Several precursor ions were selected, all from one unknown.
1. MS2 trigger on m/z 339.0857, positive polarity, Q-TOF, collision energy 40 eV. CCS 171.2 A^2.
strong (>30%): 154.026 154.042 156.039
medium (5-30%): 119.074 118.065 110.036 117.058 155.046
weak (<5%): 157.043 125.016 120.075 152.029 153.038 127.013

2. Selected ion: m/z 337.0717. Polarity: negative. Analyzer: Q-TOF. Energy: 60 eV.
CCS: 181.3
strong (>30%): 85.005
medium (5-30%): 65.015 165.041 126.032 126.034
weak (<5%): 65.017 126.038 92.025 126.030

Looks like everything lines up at 338.0784 from 339.0857 as [M+H]+, 338.0790 from 337.0717 as [M-H]- neutral.
formula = C14H15ClN4O4
fragments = from the [M+H]+ precursor, 154.042 C8H9ClN+; 119.074 C8H9N+; 118.065 C8H8N+; 117.058 C8H7N+; 110.036 C4H4N3O+
smiles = COC(CNC(=O)c1n[nH]c(C)c1[N+](=O)[O-])c1cccc(Cl)c1
